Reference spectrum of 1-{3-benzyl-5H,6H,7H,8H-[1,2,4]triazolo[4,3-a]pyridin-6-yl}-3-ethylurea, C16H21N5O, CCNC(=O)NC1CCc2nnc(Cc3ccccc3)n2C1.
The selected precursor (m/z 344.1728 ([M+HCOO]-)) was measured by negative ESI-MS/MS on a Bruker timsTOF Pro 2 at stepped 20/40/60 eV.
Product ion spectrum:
116.0500,0.090 171.0784,0.049 171.0818,0.118 227.1306,1.000(C13H15N4-)
253.1080,0.074(C14H13N4O-) 298.1690,0.915(C16H20N5O-)
